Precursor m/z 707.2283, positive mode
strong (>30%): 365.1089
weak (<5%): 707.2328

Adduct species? [2M+Na]+
Neutral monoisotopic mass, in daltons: 342.1191
Give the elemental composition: C16H17F3N2O3
Double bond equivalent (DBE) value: 8
MS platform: Bruker timsTOF Pro 2
Collision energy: 20 eV
Collision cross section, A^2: 246.3
